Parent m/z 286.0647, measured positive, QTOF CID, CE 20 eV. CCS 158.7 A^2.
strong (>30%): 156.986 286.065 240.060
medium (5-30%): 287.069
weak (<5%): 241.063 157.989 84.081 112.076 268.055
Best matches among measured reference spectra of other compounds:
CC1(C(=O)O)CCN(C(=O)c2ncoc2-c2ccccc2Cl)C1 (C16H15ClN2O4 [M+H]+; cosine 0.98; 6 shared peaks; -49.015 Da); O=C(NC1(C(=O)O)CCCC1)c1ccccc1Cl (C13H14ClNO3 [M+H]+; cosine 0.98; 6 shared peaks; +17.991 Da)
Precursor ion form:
[M+H]+
Candidate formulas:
C13H13ClFNO3 (+2.2 ppm), C9H11F4N3OS (+5.4 ppm), C6H7F4N7O2 (-8.1 ppm); 42 CHNOPSFCl formulas within 10 ppm
Molecular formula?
C13H13ClFNO3
Precursor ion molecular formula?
C13H14ClFNO3+
Which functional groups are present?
carboxylic acid, amide, benzene ring, pyrrolidine, aryl fluoride, aryl chloride
Structure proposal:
CC1(C(=O)O)CCN(C(=O)c2ccc(Cl)cc2F)C1
Proposed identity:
1-(4-chloro-2-fluorobenzoyl)-3-methylpyrrolidine-3-carboxylic acid
